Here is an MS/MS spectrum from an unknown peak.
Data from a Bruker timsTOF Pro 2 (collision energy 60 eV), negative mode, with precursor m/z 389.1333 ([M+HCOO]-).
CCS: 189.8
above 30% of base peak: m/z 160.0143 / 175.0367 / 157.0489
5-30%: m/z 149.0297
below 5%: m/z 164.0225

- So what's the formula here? C16H19F3N2O3
- Deduced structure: C(=O)(NCc1ccc(OC)cc1C(F)(F)F)NC1CC2CCC1O2
